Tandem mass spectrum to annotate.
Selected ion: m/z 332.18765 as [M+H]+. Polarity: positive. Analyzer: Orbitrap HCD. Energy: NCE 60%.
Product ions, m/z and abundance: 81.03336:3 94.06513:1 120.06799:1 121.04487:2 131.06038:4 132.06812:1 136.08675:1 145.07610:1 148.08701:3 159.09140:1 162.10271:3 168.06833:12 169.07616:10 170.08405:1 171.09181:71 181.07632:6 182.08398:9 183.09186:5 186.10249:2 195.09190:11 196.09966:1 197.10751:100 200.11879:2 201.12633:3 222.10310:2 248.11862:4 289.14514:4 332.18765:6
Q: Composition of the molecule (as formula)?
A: C20H21N5
Q: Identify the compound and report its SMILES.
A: c1cnc2nc(C3CCN(c4ccnc(C5CC5)n4)CC3)ccc2c1
